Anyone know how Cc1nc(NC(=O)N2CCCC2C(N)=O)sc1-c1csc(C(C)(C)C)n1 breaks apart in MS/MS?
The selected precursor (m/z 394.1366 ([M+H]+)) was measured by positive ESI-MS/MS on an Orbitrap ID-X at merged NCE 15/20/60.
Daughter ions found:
# m/z Relative label
115.086 100 C5H11N2O+
70.065 55 C4H8N+
280.058 20 C12H14N3OS2+
265.034 6
178.069 2
394.137 2 C17H24N5O2S2+
